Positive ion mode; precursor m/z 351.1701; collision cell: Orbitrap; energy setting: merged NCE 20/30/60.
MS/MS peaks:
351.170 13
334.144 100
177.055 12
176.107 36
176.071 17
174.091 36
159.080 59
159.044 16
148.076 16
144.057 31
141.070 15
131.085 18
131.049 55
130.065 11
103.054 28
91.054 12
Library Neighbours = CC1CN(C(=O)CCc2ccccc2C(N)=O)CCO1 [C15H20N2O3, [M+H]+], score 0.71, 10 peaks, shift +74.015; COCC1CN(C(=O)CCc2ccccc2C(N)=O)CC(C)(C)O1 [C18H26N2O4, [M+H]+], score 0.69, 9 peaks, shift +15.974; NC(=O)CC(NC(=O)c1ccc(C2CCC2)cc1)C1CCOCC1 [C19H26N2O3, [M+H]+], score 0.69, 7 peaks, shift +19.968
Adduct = [M+H]+
Formula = C21H22N2O3
Smiles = NC(=O)c1ccccc1CCC(=O)N1Cc2ccc(O)cc2C2(CC2)C1
